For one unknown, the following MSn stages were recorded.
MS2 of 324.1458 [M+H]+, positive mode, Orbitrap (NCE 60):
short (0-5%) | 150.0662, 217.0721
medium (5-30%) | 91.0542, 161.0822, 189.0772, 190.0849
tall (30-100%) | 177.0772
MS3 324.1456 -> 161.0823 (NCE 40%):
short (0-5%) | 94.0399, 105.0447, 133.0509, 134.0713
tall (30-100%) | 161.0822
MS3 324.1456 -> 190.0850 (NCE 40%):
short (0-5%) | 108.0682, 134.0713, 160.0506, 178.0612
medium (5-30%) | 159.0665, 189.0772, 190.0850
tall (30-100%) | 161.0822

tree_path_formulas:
C17H18N5O2+ -(C9H9NO2)-> C8H9N4+
C17H18N5O2+ -(C8H8NO)-> C9H10N4O+
{"formula": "C17H17N5O2", "smiles": "O=C(Cn1cnc2nc3n(c2c1=O)CCC3)NCc1ccccc1"}
